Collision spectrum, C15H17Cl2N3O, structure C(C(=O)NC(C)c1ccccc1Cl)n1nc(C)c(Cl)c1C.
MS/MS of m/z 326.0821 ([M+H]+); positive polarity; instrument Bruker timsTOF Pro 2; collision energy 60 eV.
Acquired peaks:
77.0386 (541, C6H5+), 102.0468 (48, C8H6+), 103.0546 (999, C8H7+), 139.0314 (114, C8H8Cl+), 143.0375 (96, C6H8ClN2+)
Collision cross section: 177.7
